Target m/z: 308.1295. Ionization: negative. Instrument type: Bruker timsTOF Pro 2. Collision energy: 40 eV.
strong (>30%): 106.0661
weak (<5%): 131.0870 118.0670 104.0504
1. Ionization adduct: [M-H]-
2. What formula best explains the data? C19H19NO3
3. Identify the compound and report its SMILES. Cc1cccc(C2(C(=O)Nc3ccc(C)c(C(=O)O)c3)CC2)c1
